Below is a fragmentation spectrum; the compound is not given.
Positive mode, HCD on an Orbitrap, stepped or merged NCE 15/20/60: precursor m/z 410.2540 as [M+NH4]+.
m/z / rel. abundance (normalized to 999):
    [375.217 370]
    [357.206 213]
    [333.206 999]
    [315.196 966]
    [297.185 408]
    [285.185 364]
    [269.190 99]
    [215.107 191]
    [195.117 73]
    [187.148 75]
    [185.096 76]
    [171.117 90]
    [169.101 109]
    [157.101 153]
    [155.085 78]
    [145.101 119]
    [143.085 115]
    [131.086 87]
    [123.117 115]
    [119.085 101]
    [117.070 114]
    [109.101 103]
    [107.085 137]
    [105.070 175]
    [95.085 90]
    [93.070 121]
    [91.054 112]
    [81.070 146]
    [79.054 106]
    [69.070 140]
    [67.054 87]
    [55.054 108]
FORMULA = C22H32O6
SMILES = CC(=O)OCC(=CC(=O)O)CCC1C(C=O)=CC(O)C2C(C)(C)CCCC12C
REPORTED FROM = Acritopappus confertus
